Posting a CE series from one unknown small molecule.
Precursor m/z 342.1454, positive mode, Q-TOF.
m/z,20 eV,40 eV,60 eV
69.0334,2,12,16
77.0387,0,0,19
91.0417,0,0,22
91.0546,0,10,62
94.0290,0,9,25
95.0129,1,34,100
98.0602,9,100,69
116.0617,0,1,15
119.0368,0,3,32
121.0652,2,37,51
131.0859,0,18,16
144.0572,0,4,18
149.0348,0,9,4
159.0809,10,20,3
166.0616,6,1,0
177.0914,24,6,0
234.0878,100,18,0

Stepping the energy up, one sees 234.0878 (C11H12N3O3+) lose its lead to 95.0129 (C5H3O2+).
ADDUCT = [M+H]+
FRAGMENTS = 234.0878 C11H12N3O3+; 177.0914 C11H13O2+; 159.0809 C11H11O+; 131.0859 C10H11+; 121.0652 C8H9O+; 116.0617 C9H8+; 98.0602 C5H8NO+; 95.0129 C5H3O2+
FORMULA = C18H19N3O4
SMILES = Cc1ccccc1OCCCC(=O)NCc1noc(-c2ccco2)n1
